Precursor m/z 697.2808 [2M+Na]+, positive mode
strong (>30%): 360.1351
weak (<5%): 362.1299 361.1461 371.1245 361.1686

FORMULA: C16H23N3O3S
PRECURSOR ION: C32H46N6NaO6S2+
INSTRUMENT: Bruker timsTOF Pro 2
COLLISION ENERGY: stepped 20/40/60 eV
CCS: 257.4
